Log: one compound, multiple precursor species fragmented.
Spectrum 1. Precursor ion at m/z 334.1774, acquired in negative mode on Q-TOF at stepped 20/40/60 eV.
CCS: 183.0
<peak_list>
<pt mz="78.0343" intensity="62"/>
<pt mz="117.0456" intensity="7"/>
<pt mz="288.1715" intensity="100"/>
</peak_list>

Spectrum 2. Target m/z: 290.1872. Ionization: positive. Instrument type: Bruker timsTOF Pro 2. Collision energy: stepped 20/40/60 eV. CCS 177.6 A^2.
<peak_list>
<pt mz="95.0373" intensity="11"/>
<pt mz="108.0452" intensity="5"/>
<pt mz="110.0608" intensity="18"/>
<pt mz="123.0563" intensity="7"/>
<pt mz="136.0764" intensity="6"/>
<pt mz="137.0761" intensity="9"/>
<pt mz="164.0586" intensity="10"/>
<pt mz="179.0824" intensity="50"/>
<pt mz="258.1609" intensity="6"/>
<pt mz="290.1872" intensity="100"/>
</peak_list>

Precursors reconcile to 289.1792 from 334.1774 as [M+HCOO]-, 289.1799 from 290.1872 as [M+H]+.
Question: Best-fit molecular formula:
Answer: C16H23N3O2
Question: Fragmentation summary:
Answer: from the [M+H]+ precursor, 179.0824 C9H11N2O2+; 164.0586 C8H8N2O2+; 123.0563 C6H7N2O+; 110.0608 C6H8NO+; 95.0373 C5H5NO+
Question: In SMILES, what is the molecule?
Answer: COc1cnccc1C(C)NC(=O)NCC1(C2CC2)CC1
